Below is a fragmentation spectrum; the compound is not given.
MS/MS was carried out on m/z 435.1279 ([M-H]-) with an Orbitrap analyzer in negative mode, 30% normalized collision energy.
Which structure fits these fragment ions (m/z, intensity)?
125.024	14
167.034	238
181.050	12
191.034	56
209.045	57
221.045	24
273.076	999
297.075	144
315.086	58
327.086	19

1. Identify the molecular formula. C21H24O10
2. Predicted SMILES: O=C(CCc1ccc(O)cc1)c1c(O)cc(OC2OC(CO)C(O)C(O)C2O)cc1O
3. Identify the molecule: Trilobatin
4. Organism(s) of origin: Lithocarpus polystachyus, Lithocarpus litseifolius and 3 more
